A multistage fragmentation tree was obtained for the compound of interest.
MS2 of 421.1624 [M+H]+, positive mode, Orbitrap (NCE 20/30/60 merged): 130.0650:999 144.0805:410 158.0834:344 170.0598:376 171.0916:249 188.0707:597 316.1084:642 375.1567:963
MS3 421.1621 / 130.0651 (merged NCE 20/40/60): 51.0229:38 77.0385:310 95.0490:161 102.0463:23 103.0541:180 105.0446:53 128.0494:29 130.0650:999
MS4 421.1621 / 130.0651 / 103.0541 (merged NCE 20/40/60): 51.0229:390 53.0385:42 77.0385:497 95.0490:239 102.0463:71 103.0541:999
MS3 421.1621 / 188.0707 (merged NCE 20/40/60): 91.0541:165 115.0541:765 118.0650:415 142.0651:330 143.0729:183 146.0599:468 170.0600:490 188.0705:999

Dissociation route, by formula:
C21H21N6O4+, minus C12H13N5O4 gives C9H8N+, minus CHN gives C8H7+
C21H21N6O4+, minus C10H11N5O2 gives C11H10NO2+
Q: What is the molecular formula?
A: C21H20N6O4
Q: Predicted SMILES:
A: Cn1nnc(-c2ccc(OCC(=O)NC(Cc3c[nH]c4ccccc34)C(=O)O)cc2)n1
